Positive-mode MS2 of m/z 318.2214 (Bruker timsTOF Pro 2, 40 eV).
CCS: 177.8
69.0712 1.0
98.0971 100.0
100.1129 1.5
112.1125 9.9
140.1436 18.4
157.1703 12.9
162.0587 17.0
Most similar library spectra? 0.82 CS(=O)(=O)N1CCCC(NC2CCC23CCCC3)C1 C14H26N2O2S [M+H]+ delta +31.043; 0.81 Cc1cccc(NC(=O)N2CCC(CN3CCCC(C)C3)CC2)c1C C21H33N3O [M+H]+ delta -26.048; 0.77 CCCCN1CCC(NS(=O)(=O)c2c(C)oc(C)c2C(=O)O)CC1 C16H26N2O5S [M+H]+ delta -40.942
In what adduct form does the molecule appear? [M+H]+
Identify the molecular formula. C15H31N3O2S
What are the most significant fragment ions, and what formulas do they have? 162.0587 C6H12NO2S+, 157.1703 C9H21N2+, 140.1436 C9H18N+, 112.1125 C7H14N+, 98.0971 C6H12N+
What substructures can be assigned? secondary amine; tertiary amine; sulfonamide; piperidine
Any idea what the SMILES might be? C1(CS(=O)(=O)NCCCN2CCCCC2C)CCNCC1
